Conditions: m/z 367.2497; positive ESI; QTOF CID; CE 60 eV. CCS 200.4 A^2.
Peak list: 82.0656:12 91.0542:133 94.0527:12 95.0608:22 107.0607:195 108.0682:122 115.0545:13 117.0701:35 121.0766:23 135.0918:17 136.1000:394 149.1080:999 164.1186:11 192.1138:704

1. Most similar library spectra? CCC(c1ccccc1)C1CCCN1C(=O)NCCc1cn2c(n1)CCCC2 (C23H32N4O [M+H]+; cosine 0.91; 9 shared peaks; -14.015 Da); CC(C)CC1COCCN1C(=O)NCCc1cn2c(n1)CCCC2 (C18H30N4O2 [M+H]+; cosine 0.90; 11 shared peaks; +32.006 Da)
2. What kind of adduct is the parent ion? [M+H]+
3. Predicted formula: C22H30N4O
4. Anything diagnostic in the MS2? 91.0542 = benzyl/tropylium
5. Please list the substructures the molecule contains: urea, benzene ring, piperidine, imidazole
6. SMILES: C1CC(Cc2ccccc2)CCN1C(=O)NCCc1cn2c(n1)CCCC2
7. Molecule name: 4-benzyl-N-(2-{5H,6H,7H,8H-imidazo[1,2-a]pyridin-2-yl}ethyl)piperidine-1-carboxamide
